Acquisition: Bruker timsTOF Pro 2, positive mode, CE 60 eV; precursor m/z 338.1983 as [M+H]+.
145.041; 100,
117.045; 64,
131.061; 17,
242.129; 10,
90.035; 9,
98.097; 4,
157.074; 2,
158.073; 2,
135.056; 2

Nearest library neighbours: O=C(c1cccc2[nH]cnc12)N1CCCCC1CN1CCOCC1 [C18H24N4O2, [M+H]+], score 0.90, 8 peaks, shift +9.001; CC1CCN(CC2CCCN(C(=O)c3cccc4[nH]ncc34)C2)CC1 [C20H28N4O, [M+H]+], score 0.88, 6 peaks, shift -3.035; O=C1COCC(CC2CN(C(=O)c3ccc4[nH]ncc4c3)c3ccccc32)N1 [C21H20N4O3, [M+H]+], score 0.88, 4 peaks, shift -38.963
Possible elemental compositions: C19H23N5O (+2.3 ppm), C14H23F4N5 (+6.1 ppm), C12H28N5O4P (+9.3 ppm); 22 CHNOPSFCl formulas within 10 ppm
What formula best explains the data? C19H23N5O
Main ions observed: 242.129 C14H16N3O+, 145.041 C8H5N2O+, 131.061 C8H7N2+, 117.045 C7H5N2+, 98.097 C6H12N+, 90.035 C6H4N+
Which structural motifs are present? amide; benzene ring; piperidine; imidazole; pyrazole
Proposed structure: Cc1cc(C)n(CC2CCCCN2C(=O)c2ccc3[nH]cnc3c2)n1
